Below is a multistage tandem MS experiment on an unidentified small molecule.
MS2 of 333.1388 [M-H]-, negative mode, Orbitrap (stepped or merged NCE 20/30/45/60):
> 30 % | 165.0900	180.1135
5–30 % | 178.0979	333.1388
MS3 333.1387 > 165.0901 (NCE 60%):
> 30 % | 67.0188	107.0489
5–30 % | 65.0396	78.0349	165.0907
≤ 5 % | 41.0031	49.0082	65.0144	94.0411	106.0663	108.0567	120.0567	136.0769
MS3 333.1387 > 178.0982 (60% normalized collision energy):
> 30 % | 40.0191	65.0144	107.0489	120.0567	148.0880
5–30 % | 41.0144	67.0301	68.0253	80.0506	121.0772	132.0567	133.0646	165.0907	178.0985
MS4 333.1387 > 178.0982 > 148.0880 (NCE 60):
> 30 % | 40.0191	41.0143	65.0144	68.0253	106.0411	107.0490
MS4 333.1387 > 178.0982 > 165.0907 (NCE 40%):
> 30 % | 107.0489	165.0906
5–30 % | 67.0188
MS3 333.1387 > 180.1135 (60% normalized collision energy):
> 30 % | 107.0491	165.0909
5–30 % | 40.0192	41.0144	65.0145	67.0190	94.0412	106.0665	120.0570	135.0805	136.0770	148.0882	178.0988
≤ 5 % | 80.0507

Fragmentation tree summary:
C16H21N4O2S- -(C8H10NOS)-> C8H11N3O-
C16H21N4O2S- -(C7H9NOS)-> C9H12N3O- -(CH2O)-> C8H10N3-
C16H21N4O2S- -(C7H9NOS)-> C9H12N3O- -(CH)-> C8H11N3O-
C16H21N4O2S- -(C7H7NOS)-> C9H14N3O-
Identify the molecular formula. C16H22N4O2S. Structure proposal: CC(NC(=O)Nc1cc(C2CCCOC2)nn1C)c1cccs1.
